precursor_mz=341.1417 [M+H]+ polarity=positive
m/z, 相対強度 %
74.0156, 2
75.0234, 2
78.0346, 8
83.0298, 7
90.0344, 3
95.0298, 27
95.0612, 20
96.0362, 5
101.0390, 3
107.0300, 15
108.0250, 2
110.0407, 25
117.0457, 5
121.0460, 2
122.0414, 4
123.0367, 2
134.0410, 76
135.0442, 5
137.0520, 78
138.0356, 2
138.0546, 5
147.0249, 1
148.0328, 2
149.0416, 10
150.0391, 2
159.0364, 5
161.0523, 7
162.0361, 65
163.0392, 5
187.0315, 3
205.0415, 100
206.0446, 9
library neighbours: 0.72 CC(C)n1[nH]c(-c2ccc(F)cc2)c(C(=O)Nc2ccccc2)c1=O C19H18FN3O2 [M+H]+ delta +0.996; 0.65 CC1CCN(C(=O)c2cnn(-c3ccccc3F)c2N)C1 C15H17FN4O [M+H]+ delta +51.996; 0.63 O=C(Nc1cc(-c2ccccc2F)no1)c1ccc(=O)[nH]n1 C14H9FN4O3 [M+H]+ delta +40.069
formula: C18H17FN4O2
fragments: 205.0415 C10H6FN2O2+, 187.0315 C10H4FN2O+, 162.0361 C9H5FNO+, 161.0523 C9H6FN2+, 159.0364 C9H4FN2+, 95.0298 C6H4F+
smiles: c1cc(F)ccc1-c1[nH]n(C(C)C)c(=O)c1C(=O)Nc1ccccn1
instrument: Bruker timsTOF Pro 2
collision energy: 60 eV
